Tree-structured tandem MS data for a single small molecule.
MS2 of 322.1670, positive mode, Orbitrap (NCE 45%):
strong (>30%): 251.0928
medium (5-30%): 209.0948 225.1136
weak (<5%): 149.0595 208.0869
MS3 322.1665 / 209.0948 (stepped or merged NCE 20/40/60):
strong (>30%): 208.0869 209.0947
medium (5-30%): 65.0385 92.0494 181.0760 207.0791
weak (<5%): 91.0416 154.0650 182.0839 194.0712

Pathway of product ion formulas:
C18H20N5O+, minus C5H9N2O gives C13H11N3+
{"adduct": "[M+H]+", "formula": "C18H19N5O", "name": "1-{[6-(1H-1,3-benzodiazol-1-yl)pyridin-3-yl]methyl}-3-cyclobutylurea", "smiles": "O=C(NCc1ccc(-n2cnc3ccccc32)nc1)NC1CCC1"}
